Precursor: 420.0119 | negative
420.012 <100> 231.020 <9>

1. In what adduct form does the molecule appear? [M-H]-
2. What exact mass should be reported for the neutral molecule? 421.0200
3. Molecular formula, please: C15H14F3N3O2S3
4. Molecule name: 2-METHYL-N-[2-(THIOPHEN-2-YL)ETHYL]-5-[5-(TRIFLUOROMETHYL)-1H-PYRAZOL-3-YL]THIOPHENE-3-SULFONAMIDE
5. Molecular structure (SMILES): c1csc(CCNS(=O)(=O)c2cc(-c3cc(C(F)(F)F)[nH]n3)sc2C)c1
6. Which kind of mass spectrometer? Orbitrap ID-X
7. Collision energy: NCE 20%
